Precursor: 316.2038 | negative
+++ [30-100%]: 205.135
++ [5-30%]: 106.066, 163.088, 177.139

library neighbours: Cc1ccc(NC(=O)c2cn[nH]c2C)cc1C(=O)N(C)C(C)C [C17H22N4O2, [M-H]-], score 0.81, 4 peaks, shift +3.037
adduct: [M-H]-
formula: C18H27N3O2
fragments: 205.135 C12H17N2O-, 177.139 C11H17N2-, 163.088 C9H11N2O-, 106.066 C7H8N-
smiles: Cc1ccc(NC(=O)NC2CCCC2)cc1C(=O)N(C)C(C)C
instrument: Bruker timsTOF Pro 2
collision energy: 40 eV
ccs: 188.6
